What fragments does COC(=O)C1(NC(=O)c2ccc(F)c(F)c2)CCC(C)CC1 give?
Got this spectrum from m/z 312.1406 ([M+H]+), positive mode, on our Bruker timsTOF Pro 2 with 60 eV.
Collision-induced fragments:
Tall, above 30% of base peak: [113.020 [C6H3F2+], 141.015 [C7H3F2O+]]
Short, below 5%: [95.085 [C7H11+], 63.023]
